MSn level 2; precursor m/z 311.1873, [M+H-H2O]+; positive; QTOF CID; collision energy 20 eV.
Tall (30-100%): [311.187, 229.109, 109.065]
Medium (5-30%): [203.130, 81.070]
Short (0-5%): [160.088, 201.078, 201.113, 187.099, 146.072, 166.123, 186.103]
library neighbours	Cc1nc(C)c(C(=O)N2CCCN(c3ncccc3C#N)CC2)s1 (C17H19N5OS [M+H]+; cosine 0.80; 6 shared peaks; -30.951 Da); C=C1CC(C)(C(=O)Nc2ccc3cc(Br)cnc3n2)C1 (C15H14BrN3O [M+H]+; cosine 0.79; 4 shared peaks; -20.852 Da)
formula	C18H24N4O2
groups	amide, alcohol, nitrile, pyridine
name	2-[4-(3-cyclopropyl-3-hydroxybutanoyl)-1,4-diazepan-1-yl]pyridine-3-carbonitrile
smiles	CC(O)(CC(=O)N1CCCN(c2ncccc2C#N)CC1)C1CC1
